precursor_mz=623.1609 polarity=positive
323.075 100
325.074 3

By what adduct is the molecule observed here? [2M+Na]+. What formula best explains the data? C12H14F2N4OS. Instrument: Bruker timsTOF Pro 2. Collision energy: 40 eV. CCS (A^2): 242.3.
